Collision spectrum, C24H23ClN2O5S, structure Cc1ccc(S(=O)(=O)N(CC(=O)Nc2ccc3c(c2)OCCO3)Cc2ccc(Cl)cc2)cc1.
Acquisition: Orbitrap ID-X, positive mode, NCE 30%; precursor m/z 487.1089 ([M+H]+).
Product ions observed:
>30%	125.0151; 286.0629; 276.0787
5-30%	164.0705; 155.0160; 184.0427
<5%	329.0684; 315.0897
